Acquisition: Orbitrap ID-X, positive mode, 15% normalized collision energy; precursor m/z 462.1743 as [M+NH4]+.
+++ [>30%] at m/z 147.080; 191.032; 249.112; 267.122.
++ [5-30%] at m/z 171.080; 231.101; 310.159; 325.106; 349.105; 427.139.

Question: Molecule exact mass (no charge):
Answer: 444.1407
Question: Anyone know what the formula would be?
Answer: C24H25FO5S
